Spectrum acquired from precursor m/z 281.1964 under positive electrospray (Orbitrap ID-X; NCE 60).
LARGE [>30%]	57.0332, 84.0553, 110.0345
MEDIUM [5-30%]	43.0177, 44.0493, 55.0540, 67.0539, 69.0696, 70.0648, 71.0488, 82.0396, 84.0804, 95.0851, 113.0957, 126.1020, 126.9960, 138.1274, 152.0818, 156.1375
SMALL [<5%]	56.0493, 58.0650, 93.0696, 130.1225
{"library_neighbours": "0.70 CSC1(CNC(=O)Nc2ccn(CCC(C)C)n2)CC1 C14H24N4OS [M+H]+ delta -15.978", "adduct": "[M+H]+", "neutral_mass": "280.1899", "formula": "C14H24N4O2", "smiles": "CC(NC(=O)Nc1ccn(C(C)C)n1)C1CCCCO1"}
